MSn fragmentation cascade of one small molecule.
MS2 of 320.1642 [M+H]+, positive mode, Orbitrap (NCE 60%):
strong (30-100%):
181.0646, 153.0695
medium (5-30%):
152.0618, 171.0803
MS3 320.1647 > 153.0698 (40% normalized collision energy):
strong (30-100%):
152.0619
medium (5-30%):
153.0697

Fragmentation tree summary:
C21H22NO2+ -(C9H13NO2)-> C12H9+
FORMULA: C21H21NO2
SMILES: O=C(c1ccc(-c2ccccc2)cc1)N1CC2CC3CC2C1C3O
